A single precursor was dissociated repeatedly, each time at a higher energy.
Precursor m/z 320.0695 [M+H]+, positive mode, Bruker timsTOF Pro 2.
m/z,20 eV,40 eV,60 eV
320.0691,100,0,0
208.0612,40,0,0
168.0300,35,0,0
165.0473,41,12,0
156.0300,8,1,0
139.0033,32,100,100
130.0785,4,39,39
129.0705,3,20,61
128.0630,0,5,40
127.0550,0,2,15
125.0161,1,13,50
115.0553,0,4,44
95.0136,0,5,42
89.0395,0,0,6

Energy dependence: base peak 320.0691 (C16H15ClNO4+) at low CE -> 139.0033 (C6H3O4+) at high CE.
Fragments	208.0612 C10H10NO4+; 168.0300 C7H6NO4+; 165.0473 C10H10Cl+; 139.0033 C6H3O4+; 130.0785 C10H10+; 129.0705 C10H9+; 128.0630 C10H8+; 127.0550 C10H7+
Formula	C16H14ClNO4
Smiles	O=C(O)c1ccc(C(=O)N2CCCC2c2ccccc2Cl)o1
